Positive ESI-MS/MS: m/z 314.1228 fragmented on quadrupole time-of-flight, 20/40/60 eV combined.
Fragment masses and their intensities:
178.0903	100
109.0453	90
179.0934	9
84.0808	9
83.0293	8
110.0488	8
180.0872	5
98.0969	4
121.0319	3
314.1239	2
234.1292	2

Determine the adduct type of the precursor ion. [M+H]+
Chemical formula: C15H20FNO3S
Functional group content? amide, sulfone, benzene ring, aryl fluoride
Assigned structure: c1ccc(CC(=O)N(C(C)CS(C)(=O)=O)C2CC2)cc1F
What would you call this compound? N-cyclopropyl-2-(3-fluorophenyl)-N-(1-methanesulfonylpropan-2-yl)acetamide
